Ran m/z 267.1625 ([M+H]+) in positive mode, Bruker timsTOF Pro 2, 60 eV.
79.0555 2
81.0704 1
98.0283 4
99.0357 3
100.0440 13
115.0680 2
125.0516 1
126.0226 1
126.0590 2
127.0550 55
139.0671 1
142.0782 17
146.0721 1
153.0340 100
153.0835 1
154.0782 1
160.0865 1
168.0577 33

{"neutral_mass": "266.1543", "candidate_formulas": "C10H20F2N4O2 (-0.8 ppm), C13H19FN4O (+3.5 ppm), C10H23FN4OS (-9.2 ppm); 12 CHNOPSFCl formulas within 10 ppm", "formula": "C13H19FN4O", "precursor_ion": "C13H20FN4O+", "smiles": "NC(=O)C1CCCCC1Nc1ncnc(CC)c1F"}
